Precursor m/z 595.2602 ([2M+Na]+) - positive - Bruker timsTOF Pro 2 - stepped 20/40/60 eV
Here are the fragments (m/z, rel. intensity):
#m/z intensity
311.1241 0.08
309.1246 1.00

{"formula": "C13H22N2O3S"}
